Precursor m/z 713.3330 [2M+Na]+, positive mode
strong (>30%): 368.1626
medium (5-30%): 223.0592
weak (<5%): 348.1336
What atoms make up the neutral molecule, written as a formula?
C15H27N3O4S
MS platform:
Bruker timsTOF Pro 2
Energy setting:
stepped 20/40/60 eV
CCS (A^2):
246.0
